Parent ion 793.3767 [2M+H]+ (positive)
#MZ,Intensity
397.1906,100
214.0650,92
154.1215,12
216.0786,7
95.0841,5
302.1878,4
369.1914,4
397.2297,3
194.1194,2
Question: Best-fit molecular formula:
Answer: C18H28N4O4S
Question: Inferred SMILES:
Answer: Cn1ncc2c1CCN(S(C)(=O)=O)C2C(=O)N1CCOCC2(CCCC2)C1
Question: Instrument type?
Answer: Bruker timsTOF Pro 2
Question: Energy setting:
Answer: 60 eV
Question: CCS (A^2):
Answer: 271.2
